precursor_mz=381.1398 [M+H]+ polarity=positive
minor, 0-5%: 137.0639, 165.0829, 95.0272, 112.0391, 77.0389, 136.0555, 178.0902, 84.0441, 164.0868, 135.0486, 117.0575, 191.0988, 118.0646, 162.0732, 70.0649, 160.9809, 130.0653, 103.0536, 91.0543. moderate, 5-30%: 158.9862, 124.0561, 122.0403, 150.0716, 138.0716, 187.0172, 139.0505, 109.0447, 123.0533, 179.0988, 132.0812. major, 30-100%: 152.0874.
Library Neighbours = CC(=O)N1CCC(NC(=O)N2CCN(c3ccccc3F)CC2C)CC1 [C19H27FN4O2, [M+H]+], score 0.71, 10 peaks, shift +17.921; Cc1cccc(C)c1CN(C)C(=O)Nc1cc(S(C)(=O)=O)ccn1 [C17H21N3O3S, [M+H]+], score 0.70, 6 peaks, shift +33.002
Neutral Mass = 380.1318
Candidate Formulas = C17H21FN4O3S (+1.8 ppm), C11H21ClF4N6O2 (-6.7 ppm), C9H20ClF3N8O3 (+6.9 ppm), C13H17FN10OS (+8.9 ppm); 129 CHNOPSFCl formulas within 10 ppm
Formula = C17H21FN4O3S
Fragments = 158.9862 C4H3N2O3S+, 152.0874 C9H11FN+, 124.0561 C7H7FN+
Groups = aniline nitrogen, sulfonamide, benzene ring, piperazine, pyrazole, aryl fluoride
Name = 1-(2-fluorophenyl)-2-methyl-4-{5H,6H,7H-pyrazolo[3,2-b][1,3]oxazine-3-sulfonyl}piperazine
Smiles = CC1CN(S(=O)(=O)c2cnn3c2OCCC3)CCN1c1ccccc1F
Instrument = Bruker timsTOF Pro 2
Collision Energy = 60 eV
Ccs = 184.6
